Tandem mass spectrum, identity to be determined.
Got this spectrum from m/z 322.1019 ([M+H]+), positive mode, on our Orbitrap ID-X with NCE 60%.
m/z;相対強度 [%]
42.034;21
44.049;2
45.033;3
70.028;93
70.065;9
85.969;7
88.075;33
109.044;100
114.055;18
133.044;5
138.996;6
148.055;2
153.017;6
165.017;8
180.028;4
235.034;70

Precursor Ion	C15H17FN3O2S+
Fragments	235.034 C11H8FN2OS+, 138.996 C5H3N2OS+, 114.055 C5H8NO2+, 109.044 C7H6F+, 88.075 C4H10NO+, 70.065 C4H8N+, 70.028 C3H4NO+, 42.034 C2H4N+
Formula	C15H16FN3O2S
Groups	urea, benzene ring, morpholine, thiazole, aryl fluoride
Smiles	O=C(Nc1ncc(Cc2cccc(F)c2)s1)N1CCOCC1
